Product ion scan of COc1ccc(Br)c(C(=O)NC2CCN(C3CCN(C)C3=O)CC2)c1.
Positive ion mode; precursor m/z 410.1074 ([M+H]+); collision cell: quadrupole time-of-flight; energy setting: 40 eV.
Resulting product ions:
99.0920  23 "C5H11N2+"
110.0965  33 "C7H12N+"
127.0868  100 "C6H11N2O+"
181.1340  39 "C10H17N2O+"
212.9550  36 "C8H6BrO2+"
339.0708  16 "C15H20BrN2O2+"
Ion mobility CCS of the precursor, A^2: 188.4
